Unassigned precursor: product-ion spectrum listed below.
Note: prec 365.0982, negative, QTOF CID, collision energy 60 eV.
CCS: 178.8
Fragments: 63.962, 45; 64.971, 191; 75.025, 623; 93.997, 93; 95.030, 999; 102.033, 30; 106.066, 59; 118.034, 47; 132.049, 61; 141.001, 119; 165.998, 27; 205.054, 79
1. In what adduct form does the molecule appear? [M-H]-
2. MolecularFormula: C17H19FN2O4S
3. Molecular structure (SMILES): N(Cc1ccccc1S(=O)(=O)N(C)CCO)C(=O)c1ccccc1F
